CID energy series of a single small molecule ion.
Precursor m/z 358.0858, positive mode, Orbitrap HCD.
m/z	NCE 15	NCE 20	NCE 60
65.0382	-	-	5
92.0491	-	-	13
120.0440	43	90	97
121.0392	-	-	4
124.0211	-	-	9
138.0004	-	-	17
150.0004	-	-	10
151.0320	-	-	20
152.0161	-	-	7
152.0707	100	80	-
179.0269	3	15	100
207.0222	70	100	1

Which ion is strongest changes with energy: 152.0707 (C8H10NO2+) at the low end, 179.0269 (C8H7N2OS+) at the high end.
ADDUCT	[M+H]+
FRAGMENTS	207.0222 C9H7N2O2S+; 179.0269 C8H7N2OS+; 152.0707 C8H10NO2+; 151.0320 C7H7N2S+; 150.0004 C7H4NOS+; 138.0004 C6H4NOS+; 120.0440 C7H6NO+; 92.0491 C6H6N+
FORMULA	C17H15N3O4S
SMILES	COC(=O)c1ccccc1NC(=O)CSc1[nH]c(=O)cc(C)c1C#N
